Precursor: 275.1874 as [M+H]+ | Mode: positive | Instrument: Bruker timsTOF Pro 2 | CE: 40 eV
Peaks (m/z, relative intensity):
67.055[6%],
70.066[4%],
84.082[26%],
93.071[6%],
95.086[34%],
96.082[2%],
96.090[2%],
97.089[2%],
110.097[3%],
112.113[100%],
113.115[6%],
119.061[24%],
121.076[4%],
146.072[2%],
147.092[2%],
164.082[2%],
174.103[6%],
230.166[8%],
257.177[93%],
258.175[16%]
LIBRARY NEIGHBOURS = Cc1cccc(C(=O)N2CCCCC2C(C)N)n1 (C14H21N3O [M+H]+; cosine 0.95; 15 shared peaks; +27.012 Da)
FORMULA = C15H22N4O
SMILES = C1CCC(C(C)N)N(C(=O)c2ccnc(C3CC3)n2)C1
